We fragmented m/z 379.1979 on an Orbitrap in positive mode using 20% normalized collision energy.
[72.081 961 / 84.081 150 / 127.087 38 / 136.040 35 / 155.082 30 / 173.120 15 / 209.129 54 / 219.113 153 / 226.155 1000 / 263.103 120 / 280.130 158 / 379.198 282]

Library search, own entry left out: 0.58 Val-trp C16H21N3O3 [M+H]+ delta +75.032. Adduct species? [M+H]+. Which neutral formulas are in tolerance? C9H28F2N10S2 (-0.4 ppm), C18H32ClFN2OS (-0.4 ppm), C18H26N4O5 (+0.8 ppm), C19H33ClFO2P (+4.1 ppm), C13H26F4N4O4 (+4.2 ppm); 33 CHNOPSFCl formulas within 5 ppm. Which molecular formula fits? C18H26N4O5. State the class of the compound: Carboxylic acids and derivatives / Amino acids, peptides, and analogues. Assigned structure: NC(CCCCNC(=O)OCc1ccc([N+](=O)[O-])cc1)C(=O)N1CCCC1.
